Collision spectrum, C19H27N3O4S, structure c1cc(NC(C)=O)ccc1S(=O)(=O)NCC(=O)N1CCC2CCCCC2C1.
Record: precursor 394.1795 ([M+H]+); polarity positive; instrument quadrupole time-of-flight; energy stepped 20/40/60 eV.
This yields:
|| m/e || RA || Ion ||
|| 394.1812 || 100 || C19H28N3O4S+ ||
|| 376.1705 || 8 || C19H26N3O3S+ ||
|| 259.1123 || 35 ||  ||
|| 198.0229 || 17 || C8H8NO3S+ ||
|| 197.1657 || 6 || C11H21N2O+ ||
|| 166.1236 || 14 || C10H16NO+ ||
|| 140.1444 || 14 || C9H18N+ ||
|| 138.1289 || 4 || C9H16N+ ||
|| 134.0610 || 24 || C8H8NO+ ||
|| 108.0455 || 11 || C6H6NO+ ||
|| 93.0344 || 5 || C6H5O+ ||
|| 81.0711 || 5 || C6H9+ ||
Collision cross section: 200.1
